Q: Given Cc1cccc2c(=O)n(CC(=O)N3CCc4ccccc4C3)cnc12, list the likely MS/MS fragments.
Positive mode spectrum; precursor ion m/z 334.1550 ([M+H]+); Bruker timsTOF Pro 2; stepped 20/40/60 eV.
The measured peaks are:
91.055 27
105.070 59
115.055 45
117.064 96
119.086 24
130.066 108
132.081 251
145.078 21
146.086 284
173.072 22
174.091 26
175.088 36
203.082 22
334.157 999
